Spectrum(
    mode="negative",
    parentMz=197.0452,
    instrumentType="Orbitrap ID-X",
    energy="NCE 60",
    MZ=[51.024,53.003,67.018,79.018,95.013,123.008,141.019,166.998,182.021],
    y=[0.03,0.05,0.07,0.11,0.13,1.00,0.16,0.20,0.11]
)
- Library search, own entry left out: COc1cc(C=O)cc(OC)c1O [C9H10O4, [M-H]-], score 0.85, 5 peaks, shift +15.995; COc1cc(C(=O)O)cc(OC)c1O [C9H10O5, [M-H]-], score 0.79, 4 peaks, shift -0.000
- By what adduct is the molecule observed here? [M-H]-
- Possible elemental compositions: C7H12F2O2S (-0.7 ppm), C9H10O5 (-1.8 ppm), C5H6F4N4 (-1.9 ppm)
- Formula: C9H10O5
- What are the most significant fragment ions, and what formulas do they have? 166.998 C7H3O5-; 141.019 C6H5O4-; 123.008 C6H3O3-
- Which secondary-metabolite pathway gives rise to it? Shikimates and Phenylpropanoids > Phenolic acids (C6-C1)
- Detected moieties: ester, phenol, methoxy, benzene ring
- Title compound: m3OMG
- 2D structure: COC(=O)c1cc(O)c(O)c(OC)c1
- Reported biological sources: Crinodendron hookerianum, Acer rubrum
